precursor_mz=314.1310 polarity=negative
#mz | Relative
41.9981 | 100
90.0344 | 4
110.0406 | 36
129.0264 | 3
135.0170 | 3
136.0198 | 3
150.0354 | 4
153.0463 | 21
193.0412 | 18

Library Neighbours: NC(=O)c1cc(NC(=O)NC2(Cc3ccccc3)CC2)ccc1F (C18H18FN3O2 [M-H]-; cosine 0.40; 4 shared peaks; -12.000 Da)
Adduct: [M-H]-
Neutral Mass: 315.1383
Formula: C17H18FN3O2
Precursor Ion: C17H17FN3O2-
Fragments: 110.0406 C6H5FN-; 90.0344 C6H4N-; 41.9981 CNO-
Rdbe: 10
Smiles: CCN(CC(=O)Nc1ccc(F)c(C(N)=O)c1)c1ccccc1
Instrument: Orbitrap ID-X
Collision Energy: 60% (normalized)
